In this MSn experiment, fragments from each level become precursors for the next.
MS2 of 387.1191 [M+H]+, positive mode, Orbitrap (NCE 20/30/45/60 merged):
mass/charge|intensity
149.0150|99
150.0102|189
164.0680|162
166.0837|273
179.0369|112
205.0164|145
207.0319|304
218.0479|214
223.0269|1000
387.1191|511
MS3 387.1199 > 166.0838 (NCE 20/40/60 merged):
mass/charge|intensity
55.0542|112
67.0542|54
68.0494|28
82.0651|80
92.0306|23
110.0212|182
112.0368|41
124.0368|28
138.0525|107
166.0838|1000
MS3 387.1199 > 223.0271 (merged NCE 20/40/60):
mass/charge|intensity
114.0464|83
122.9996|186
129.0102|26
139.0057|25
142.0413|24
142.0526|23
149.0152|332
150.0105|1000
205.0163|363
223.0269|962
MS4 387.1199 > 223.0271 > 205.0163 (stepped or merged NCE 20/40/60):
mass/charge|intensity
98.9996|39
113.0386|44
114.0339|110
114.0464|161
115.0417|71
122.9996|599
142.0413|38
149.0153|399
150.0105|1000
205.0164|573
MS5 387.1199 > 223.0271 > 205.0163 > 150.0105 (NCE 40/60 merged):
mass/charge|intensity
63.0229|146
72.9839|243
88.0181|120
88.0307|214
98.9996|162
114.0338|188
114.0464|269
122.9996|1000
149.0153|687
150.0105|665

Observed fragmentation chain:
C17H19ClF3N4O+ -(C10H8ClN3O)-> C7H11F3N+
Q: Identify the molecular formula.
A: C17H18ClF3N4O
Q: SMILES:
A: O=C(NCC1CCN(CC(F)(F)F)C1)c1cc(-c2ccccc2Cl)n[nH]1
